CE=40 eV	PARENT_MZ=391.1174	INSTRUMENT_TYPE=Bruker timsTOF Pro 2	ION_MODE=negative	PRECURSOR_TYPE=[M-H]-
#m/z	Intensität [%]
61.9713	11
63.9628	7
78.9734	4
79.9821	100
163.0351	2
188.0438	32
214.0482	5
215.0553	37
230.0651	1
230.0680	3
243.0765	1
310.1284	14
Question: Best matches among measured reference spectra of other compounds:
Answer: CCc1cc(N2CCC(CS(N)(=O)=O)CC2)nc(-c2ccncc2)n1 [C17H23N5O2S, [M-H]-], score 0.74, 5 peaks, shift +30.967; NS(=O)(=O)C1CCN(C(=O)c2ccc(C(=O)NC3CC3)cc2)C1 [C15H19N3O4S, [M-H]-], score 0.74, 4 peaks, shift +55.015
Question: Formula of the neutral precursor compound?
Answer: C14H19F3N6O2S
Question: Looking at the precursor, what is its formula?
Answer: C14H18F3N6O2S-
Question: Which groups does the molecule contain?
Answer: sulfonamide, piperidine, trifluoromethyl
Question: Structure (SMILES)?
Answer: Cc1c(N2CCC(CS(N)(=O)=O)CC2)nn2c(C(F)(F)F)nnc2c1C
